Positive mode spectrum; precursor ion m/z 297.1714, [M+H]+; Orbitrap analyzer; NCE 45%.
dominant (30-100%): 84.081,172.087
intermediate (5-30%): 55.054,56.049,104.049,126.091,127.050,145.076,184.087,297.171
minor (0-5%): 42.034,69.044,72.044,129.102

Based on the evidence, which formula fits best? C17H20N4O
Q: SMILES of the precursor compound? CC(=O)N1CCC(Nc2cc(-c3ccccc3)ncn2)CC1
Record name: 1-{4-[(6-phenylpyrimidin-4-yl)amino]piperidin-1-yl}ethan-1-one
